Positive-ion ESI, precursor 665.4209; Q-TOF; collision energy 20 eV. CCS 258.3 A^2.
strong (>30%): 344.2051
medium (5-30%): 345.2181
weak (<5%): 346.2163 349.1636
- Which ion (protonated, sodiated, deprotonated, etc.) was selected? [2M+Na]+
- Which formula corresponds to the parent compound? C16H27N5O2
- Which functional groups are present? methoxy, urea, pyrrolidine
- Resolved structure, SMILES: COC1CC(c2nncn2C)N(C(=O)NC(C)C2CCCC2)C1
